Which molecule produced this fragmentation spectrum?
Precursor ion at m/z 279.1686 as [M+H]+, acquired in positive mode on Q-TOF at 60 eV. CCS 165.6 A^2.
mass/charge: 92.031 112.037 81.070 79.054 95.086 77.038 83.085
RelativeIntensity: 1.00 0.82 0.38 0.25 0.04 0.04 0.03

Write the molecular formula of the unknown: C13H21F3N2O
Proposed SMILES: C(=O)(CNCC(F)(F)F)NC1CC1C1CCCCC1
